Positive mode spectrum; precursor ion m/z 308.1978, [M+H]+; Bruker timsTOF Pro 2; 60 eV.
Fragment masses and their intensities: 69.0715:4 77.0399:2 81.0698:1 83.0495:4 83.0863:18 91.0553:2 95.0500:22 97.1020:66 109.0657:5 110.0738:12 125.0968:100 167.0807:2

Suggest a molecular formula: C16H25N3O3. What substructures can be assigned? amide. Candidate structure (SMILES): Cc1noc(C2OCCC2CNC(=O)C2C(C)(C)C2(C)C)n1.
